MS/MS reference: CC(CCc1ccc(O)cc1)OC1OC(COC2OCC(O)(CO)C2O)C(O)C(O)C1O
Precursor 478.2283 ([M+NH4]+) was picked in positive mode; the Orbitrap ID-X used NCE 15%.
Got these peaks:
115.039,100 C5H7O3+; 133.050,97 C5H9O4+; 149.096,65 C10H13O+; 295.103,56 C11H19O9+; 209.117,47 C12H17O3+; 275.128,42 C16H19O4+; 150.076,39; 191.107,38 C12H15O2+; 329.160,38 C16H25O7+; 107.049,37 C7H7O+; 259.082,29 C11H15O7+; 149.060,29 C9H9O2+
